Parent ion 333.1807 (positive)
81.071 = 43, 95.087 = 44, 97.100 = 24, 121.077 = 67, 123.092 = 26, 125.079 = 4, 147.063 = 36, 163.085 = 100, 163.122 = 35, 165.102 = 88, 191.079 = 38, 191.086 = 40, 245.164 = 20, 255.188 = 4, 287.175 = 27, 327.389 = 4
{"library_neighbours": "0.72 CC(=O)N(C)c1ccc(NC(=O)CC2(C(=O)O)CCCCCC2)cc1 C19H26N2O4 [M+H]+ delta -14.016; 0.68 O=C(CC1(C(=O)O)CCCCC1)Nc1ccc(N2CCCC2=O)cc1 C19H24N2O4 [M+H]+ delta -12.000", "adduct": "[M+H]+", "formula": "C18H24N2O4", "fragments": "287.175 C17H23N2O2+; 165.102 C9H13N2O+; 163.122 C10H15N2+; 123.092 C7H11N2+; 121.077 C7H9N2+; 97.100 C7H13+; 95.087 C7H11+; 81.071 C6H9+", "smiles": "CC(=O)N(C)c1ccc(NC(=O)CC2(C(=O)O)CCCCC2)cc1", "instrument": "Bruker timsTOF Pro 2", "collision_energy": "40 eV", "ccs": "217.0"}
